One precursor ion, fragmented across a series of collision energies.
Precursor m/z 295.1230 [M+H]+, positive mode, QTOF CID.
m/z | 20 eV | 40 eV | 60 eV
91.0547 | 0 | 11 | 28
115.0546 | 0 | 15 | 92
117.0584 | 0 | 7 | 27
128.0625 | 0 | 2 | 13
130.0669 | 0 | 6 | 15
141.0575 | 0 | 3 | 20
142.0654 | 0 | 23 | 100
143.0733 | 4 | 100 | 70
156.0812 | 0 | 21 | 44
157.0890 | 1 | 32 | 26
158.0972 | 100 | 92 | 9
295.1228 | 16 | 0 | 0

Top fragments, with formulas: 91.0547 C7H7+. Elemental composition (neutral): C13H18N4O2S. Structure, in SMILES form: CCS(=O)(=O)NCc1cn(-c2c(C)cccc2C)nn1. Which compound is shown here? N-{[1-(2,6-dimethylphenyl)-1H-1,2,3-triazol-4-yl]methyl}ethane-1-sulfonamide.
